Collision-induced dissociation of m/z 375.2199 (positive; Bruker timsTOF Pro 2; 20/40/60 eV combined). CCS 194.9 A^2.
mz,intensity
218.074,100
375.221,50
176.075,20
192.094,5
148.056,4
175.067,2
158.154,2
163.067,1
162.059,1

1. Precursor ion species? [M+H]+
2. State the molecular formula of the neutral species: C20H27FN4O2
3. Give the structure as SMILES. O=C(NCc1ccc(-n2ccnc2)c(F)c1)NC(CCO)C1CCCCC1
